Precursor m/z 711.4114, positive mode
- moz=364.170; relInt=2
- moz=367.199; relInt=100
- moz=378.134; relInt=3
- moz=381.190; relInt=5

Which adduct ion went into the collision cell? [2M+Na]+
If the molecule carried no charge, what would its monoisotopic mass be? 344.2100
Suggest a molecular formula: C20H28N2O3
Which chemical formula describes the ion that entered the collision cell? C40H56N4NaO6+
Which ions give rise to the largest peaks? 367.199 C20H28N2NaO3+
MS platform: Bruker timsTOF Pro 2
Which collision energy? 20 eV
CCS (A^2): 261.2
